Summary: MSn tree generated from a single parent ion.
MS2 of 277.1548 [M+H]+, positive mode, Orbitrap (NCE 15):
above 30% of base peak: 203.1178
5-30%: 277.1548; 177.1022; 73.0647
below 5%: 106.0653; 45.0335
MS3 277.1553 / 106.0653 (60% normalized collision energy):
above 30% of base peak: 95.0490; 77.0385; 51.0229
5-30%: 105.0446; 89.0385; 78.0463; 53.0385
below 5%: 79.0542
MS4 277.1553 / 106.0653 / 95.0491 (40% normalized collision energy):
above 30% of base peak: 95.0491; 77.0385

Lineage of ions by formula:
C15H21N2O3+, minus C8H13NO3 gives C7H8N+
Q: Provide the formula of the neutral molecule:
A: C15H20N2O3
Q: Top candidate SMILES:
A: C1(NC(=O)C(C)OCC)CCN(c2ccccc2)C1=O
